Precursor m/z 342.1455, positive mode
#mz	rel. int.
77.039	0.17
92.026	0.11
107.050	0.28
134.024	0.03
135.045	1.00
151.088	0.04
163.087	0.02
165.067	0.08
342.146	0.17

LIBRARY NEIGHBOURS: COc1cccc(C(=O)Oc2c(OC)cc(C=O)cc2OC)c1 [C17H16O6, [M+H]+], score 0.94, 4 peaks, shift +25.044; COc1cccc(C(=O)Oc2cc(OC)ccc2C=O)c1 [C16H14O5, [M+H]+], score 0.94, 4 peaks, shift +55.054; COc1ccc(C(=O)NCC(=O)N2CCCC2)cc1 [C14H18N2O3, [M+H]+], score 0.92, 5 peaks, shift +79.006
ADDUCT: [M+H]+
NEUTRAL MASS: 341.1376
CANDIDATE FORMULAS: C18H19N3O4 (+2.0 ppm), C21H18F3N (-2.7 ppm), C13H20ClN7O2 (+4.5 ppm), C17H22F2NO2P (+7.6 ppm), C11H24FN5O2S2 (+7.9 ppm); 55 CHNOPSFCl formulas within 10 ppm
FORMULA: C18H19N3O4
PRECURSOR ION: C18H20N3O4+
SMILES: CNC(=O)c1ncoc1C1C2CC1N(C(=O)c1cccc(OC)c1)C2
INSTRUMENT: Bruker timsTOF Pro 2
COLLISION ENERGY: stepped 20/40/60 eV
CCS: 174.6
